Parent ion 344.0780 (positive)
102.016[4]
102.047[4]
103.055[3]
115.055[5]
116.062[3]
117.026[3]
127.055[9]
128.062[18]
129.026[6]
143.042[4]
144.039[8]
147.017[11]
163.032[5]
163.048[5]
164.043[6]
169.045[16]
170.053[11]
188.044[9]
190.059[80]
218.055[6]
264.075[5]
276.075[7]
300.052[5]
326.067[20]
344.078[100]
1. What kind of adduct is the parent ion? [M+H]+
2. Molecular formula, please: C15H13ClF3N3O
3. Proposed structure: FC(F)(F)c1ccnc(N2CCOC(c3cccc(Cl)c3)C2)n1
4. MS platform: Bruker timsTOF Pro 2
5. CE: 20/40/60 eV combined
6. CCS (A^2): 174.8
